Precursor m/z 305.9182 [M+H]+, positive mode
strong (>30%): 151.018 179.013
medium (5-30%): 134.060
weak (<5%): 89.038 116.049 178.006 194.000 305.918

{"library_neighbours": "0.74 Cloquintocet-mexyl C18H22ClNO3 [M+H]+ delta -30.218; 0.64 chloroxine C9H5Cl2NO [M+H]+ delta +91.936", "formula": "C9H5ClINO", "fragments": "179.013 C9H6ClNO+; 151.018 C8H6ClN+", "class": "Organoheterocyclic compounds > Quinolines and derivatives > Haloquinolines", "smiles": "Oc1c(I)cc(Cl)c2cccnc12", "name": "clioquinol", "instrument": "Orbitrap ID-X", "collision_energy": "NCE 60%"}
